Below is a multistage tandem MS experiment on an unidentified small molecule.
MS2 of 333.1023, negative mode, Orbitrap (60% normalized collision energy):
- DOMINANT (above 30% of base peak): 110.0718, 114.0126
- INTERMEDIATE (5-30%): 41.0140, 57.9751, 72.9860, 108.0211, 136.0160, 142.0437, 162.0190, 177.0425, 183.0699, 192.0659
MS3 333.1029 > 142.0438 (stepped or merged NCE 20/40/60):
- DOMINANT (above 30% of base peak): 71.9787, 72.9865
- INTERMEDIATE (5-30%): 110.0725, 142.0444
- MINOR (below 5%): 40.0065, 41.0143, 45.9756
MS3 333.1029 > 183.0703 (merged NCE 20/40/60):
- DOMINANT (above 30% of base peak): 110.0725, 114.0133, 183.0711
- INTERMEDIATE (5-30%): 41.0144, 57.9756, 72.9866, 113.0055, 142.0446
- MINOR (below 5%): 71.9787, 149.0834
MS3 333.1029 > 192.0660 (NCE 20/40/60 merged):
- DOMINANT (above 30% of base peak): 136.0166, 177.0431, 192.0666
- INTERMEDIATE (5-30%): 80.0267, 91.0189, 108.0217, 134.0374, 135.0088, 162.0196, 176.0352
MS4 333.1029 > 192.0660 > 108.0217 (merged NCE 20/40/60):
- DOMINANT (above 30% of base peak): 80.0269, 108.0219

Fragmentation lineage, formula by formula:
C15H17N4O3S- -(C10H9NO3)-> C5H8N3S-
C15H17N4O3S- -(C8H6O3)-> C7H11N4S-
C15H17N4O3S- -(C5H7N3S)-> C10H10NO3- -(C4H6NO)-> C6H4O2-
- Adduct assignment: [M-H]-
- Best-fit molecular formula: C15H18N4O3S
- Annotated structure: COc1ccc(C(=O)N2CCN(c3nnc(C)s3)CC2)c(O)c1
- What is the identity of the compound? 5-methoxy-2-[4-(5-methyl-1,3,4-thiadiazol-2-yl)piperazine-1-carbonyl]phenol
